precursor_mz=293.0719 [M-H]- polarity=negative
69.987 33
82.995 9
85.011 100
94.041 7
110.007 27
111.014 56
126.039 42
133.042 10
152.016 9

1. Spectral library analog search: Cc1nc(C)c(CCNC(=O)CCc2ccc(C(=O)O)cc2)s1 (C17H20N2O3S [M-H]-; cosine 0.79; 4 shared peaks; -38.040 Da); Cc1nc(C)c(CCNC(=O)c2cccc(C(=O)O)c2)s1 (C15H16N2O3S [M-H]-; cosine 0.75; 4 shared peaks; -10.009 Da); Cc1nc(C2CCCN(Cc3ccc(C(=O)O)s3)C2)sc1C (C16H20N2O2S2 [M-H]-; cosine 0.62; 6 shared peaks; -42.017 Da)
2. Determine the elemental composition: C12H14N4O3S
3. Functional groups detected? carboxylic acid; amide; pyrazole; thiazole
4. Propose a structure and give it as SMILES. Cc1nc(CC(=O)Nc2ccn(CC(=O)O)n2)c(C)s1
5. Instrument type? Bruker timsTOF Pro 2
6. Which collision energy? 60 eV
7. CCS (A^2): 168.1
